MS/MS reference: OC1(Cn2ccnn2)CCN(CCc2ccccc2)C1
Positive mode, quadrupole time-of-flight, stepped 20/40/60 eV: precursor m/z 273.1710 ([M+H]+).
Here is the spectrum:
77.040 16 C6H5+
79.056 13 C6H7+
86.061 3 C4H8NO+
91.056 3 C7H7+
96.082 9 C6H10N+
103.055 16 C8H7+
105.071 100 C8H9+
112.077 3 C6H10NO+
114.092 3 C6H12NO+
134.097 7 C9H12N+
184.113 3 C13H14N+
186.129 25 C13H16N+
188.145 18 C13H18N+
204.139 19 C13H18NO+
245.165 3
273.172 90 C15H21N4O+
CCS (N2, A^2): 160.4
